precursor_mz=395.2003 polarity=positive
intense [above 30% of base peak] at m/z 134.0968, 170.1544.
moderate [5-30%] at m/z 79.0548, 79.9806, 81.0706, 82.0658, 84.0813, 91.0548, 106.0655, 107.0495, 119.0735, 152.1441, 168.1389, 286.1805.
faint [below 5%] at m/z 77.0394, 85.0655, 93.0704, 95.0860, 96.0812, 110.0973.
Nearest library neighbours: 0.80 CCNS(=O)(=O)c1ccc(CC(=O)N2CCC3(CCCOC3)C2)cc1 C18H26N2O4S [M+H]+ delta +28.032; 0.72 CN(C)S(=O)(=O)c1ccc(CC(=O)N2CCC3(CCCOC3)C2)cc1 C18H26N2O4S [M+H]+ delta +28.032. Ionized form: [M+H]+. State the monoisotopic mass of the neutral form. 394.1926. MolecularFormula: C20H30N2O4S. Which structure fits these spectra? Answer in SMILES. CCNS(=O)(=O)c1ccc(CC(=O)N2CCC(C3CCCOC3)CC2)cc1. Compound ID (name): N-ethyl-4-{2-[4-(oxan-3-yl)piperidin-1-yl]-2-oxoethyl}benzene-1-sulfonamide. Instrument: Bruker timsTOF Pro 2. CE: 60 eV. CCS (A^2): 208.7.
